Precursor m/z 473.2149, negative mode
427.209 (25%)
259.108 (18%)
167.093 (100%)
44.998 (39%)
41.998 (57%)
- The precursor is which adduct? [M+HCOO]-
- Write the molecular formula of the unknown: C21H28N6O4
- Functional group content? amide, urea, benzene ring, pyrazole
- Please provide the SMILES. CNC(=O)Cn1nc(NC(=O)NC(C)c2ccc(OCC(=O)NC3CC3)cc2)cc1C
- Instrument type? Orbitrap ID-X
- Energy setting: NCE 20%
